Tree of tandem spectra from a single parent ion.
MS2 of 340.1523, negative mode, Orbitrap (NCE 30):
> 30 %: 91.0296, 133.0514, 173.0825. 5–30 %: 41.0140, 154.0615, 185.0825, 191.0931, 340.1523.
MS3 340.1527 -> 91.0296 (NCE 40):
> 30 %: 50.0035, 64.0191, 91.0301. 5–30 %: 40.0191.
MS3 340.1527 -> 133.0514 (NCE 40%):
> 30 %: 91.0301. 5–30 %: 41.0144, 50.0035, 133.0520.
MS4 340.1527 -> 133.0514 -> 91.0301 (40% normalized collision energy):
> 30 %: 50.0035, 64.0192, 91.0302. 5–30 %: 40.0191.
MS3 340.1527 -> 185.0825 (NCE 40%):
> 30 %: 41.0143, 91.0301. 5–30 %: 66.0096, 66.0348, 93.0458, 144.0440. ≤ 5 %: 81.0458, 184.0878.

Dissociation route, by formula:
C16H18N7O2- -(C11H15N5O2)-> C5H3N2-
C16H18N7O2- -(C10H13N3O2)-> C6H5N4- -(CH2N2)-> C5H3N2-
C16H18N7O2- -(C6H9N3O2)-> C10H9N4-
What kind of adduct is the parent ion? [M-H]-. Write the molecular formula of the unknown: C16H19N7O2. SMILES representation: Cn1c(N2CCC(Nc3ncnn4cccc34)C2)cc(=O)n(C)c1=O.
